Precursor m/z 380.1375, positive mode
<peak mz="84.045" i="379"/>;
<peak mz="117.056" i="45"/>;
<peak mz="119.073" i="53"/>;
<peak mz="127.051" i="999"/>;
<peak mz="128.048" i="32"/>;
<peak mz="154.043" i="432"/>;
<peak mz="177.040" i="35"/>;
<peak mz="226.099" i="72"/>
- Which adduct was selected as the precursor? [M+H]+
- What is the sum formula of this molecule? C18H22ClN3O4
- SMILES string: N1(CC(=O)N2CC(c3cccc(Cl)c3)OCC2(C)C)CCC(=O)NC1=O
- What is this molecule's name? 1-{2-[2-(3-chlorophenyl)-5,5-dimethylmorpholin-4-yl]-2-oxoethyl}-1,3-diazinane-2,4-dione
- Instrument: Bruker timsTOF Pro 2
- CE: 40 eV
- Collision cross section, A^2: 267.1
